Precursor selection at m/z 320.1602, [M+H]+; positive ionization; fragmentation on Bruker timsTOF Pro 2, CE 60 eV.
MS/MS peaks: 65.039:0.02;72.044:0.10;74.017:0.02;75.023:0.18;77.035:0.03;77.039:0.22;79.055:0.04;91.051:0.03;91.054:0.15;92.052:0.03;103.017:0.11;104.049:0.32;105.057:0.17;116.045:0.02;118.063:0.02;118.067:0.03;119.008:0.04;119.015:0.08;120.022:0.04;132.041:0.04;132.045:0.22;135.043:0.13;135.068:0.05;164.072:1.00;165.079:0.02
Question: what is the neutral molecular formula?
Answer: C16H21N3O4
Question: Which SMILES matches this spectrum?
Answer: COC(=O)c1ccc(NCC(=O)N(C)CC(=O)NC2CC2)cc1
